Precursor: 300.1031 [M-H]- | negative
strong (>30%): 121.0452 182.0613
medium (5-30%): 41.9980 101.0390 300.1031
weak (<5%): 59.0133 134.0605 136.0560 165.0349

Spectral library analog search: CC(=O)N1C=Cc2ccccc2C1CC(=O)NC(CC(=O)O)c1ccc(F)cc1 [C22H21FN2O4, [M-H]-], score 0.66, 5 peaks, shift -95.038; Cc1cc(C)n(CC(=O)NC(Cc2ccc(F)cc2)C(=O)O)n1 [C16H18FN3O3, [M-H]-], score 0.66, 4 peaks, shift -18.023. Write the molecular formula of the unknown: C17H16FNO3. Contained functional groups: carboxylic acid; amide; benzene ring; aryl fluoride. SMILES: O=C(O)CC(NC(=O)Cc1ccccc1)c1cccc(F)c1. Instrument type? Orbitrap ID-X. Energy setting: NCE 20/30/60 merged.
